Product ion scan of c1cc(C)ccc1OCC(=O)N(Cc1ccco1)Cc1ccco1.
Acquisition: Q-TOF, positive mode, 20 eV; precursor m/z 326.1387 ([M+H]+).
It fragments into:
- 81.034 100 (C5H5O+)
- 190.087 26 (C11H12NO2+)
- 121.065 15 (C8H9O+)
- 258.113 13 (C15H16NO3+)
- 162.092 12 (C10H12NO+)
- 161.061 11 (C10H9O2+)
- 326.140 8 (C19H20NO4+)
- 149.060 7 (C9H9O2+)
- 178.087 5 (C10H12NO2+)
- 133.065 3 (C9H9O+)
Collision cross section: 178.6
